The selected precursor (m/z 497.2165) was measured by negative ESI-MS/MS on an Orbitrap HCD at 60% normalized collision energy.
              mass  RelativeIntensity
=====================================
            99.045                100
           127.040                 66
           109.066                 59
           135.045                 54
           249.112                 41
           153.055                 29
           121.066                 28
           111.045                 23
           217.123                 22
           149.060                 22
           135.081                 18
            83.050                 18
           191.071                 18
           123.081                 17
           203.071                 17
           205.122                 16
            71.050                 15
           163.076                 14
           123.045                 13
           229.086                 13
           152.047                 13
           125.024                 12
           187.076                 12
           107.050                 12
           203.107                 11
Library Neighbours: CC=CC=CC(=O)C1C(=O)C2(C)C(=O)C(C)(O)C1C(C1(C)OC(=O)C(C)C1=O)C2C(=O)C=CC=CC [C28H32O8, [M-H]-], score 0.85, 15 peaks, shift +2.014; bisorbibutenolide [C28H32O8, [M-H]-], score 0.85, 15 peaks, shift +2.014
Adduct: [M-H]-
Candidate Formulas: C19H39ClF4N4S2 (-0.6 ppm), C17H35F5N6OS2 (+0.8 ppm), C19H31ClF4N8O (-1.5 ppm), C28H34O8 (-3.2 ppm); 140 CHNOPSFCl formulas within 5 ppm
Formula: C28H34O8
Fragments: 249.112 C14H17O4-; 135.045 C8H7O2-; 127.040 C6H7O3-; 109.066 C7H9O-; 99.045 C5H7O2-
Name: Dihydrotrichotetronine
Smiles: CC=CC=CC(O)=C1C(=O)C2(C)C(=O)C(C)(O)C1C(C1(C)OC(=O)C(C)=C1O)C2C(=O)CCC=CC
Reported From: Trichoderma citrinoviride
